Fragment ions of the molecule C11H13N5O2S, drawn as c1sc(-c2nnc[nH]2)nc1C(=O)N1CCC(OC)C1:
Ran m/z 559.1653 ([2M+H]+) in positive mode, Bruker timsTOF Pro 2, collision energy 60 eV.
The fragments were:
m/z, Intensity, Ion
100.0760, 28, C5H10NO+
105.0700, 34, 
147.0810, 28, 
179.0017, 100, C6H3N4OS+
248.0608, 23, C10H10N5OS+
